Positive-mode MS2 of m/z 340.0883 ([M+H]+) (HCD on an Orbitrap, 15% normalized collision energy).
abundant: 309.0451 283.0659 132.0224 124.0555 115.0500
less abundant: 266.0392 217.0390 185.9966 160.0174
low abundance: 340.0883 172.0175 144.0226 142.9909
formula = C13H14FN5O3S
smiles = N(C)C(=O)NC(=O)CSc1nnc(CNc2ccc(F)cc2)o1
name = N-[({5-[(4-fluoroanilino)methyl]-1,3,4-oxadiazol-2-yl}sulfanyl)acetyl]-N'-methylurea
